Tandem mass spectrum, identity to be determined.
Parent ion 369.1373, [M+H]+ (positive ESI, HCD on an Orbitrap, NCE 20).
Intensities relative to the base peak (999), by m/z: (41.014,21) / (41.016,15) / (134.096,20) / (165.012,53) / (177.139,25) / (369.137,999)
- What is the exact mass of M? 368.1307
- Elemental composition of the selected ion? C19H21N4O2S+
- Formula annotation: C19H20N4O2S
- Note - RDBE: 12
- What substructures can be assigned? amide, lactam, benzene ring, imidazole, thiazole
- Structure, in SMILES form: O=C1NCCCN(C(=O)Cc2csc3nccn23)C1Cc1ccccc1
